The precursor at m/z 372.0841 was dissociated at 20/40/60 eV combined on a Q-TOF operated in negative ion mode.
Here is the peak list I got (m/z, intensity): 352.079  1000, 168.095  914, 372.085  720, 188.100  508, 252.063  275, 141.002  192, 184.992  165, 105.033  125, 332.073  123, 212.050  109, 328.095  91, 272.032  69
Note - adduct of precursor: [M-H]-
Monoisotopic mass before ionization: 373.0908
Formulas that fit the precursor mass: C17H21ClFNO3S (-0.3 ppm), C15H17F2N3O4S (+1.6 ppm), C13H23Cl2FN3O2P (+6.6 ppm), C9H17ClF5N5O3 (-7.1 ppm); 129 CHNOPSFCl formulas within 10 ppm
So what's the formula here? C15H17F2N3O4S
For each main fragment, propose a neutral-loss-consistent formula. 352.079 C15H15FN3O4S-; 188.100 C8H12F2N3-; 168.095 C8H11FN3-
Output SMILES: CC(C)Cn1cc(NS(=O)(=O)c2cccc(C(=O)O)c2)c(C(F)F)n1
Compound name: 3-{[3-(difluoromethyl)-1-(2-methylpropyl)-1H-pyrazol-4-yl]sulfamoyl}benzoic acid
